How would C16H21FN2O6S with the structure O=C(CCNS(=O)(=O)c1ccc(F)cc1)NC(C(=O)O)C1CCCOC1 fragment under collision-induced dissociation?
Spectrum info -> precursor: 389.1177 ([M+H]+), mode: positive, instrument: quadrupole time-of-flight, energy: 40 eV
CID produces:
158.992 100
114.092 61 C6H12NO+
188.018 45 C7H7FNO2S+
95.030 15 C6H4F+
97.065 10 C6H9O+
160.098 6 C7H14NO3+
123.035 5
85.066 4 C5H9O+
79.055 3 C6H7+
96.081 2 C6H10N+
CCS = 267.7
